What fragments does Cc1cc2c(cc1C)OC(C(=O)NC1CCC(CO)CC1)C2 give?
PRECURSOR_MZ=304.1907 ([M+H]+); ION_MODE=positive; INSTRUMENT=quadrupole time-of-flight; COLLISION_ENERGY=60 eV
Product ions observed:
119.0862 100 C9H11+
91.0548 35 C7H7+
147.0811 12 C10H11O+
95.0860 11 C7H11+
67.0544 10 C5H7+
117.0705 10 C9H9+
104.0625 7 C8H8+
77.0391 7 C6H5+
103.0547 6 C8H7+
93.0704 6 C7H9+
115.0550 5 C9H7+
79.0544 5 C6H7+
132.0578 4 C9H8O+
105.0705 3 C8H9+
129.0701 2 C10H9+
